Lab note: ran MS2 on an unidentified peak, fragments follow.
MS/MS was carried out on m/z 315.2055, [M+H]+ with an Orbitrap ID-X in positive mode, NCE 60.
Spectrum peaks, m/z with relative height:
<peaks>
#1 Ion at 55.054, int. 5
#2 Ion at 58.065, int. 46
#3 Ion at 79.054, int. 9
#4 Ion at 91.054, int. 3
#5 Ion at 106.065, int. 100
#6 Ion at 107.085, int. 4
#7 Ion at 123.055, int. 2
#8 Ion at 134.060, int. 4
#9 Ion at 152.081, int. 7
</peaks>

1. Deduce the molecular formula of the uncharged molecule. C19H26N2O2
2. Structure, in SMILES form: O=C(CCC1CCCC1)Nc1ccc(CC(=O)NC2CC2)cc1
